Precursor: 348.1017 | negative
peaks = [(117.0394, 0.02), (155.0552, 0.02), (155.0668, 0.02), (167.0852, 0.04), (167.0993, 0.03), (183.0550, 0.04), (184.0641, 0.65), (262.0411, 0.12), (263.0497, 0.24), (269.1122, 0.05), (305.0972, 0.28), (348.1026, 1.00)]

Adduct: [M-H]-
Formula: C16H19N3O4S
Precursor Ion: C16H18N3O4S-
Fragments: 305.0972 C15H17N2O3S-, 263.0497 C12H11N2O3S-
Neutral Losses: CHNO (isocyanic acid) to 305.0972
Groups: lactam, sulfone, benzene ring
Smiles: C1C(c2nc(-c3ccc(S(C)(=O)=O)cc3)no2)CC(=O)N1C(C)C
Instrument: Bruker timsTOF Pro 2
Collision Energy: 20/40/60 eV combined
Ccs: 191.8
